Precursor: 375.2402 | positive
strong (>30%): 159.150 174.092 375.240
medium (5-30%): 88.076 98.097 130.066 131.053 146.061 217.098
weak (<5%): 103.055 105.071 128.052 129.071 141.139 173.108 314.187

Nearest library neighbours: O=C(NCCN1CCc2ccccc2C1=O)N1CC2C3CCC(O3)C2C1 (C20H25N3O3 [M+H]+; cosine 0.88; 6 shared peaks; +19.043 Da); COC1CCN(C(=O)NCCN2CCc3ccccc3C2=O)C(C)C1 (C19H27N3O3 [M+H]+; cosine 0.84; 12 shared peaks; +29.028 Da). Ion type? [M+H]+. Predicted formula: C20H30N4O3. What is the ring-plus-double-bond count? 8. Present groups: lactam, alcohol, tertiary amine, urea, benzene ring, piperazine. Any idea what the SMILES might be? CC1(C)CN(C(=O)NCCN2CCc3ccccc3C2=O)CCN1CCO. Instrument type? Bruker timsTOF Pro 2. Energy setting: 20/40/60 eV combined. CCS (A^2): 182.3.
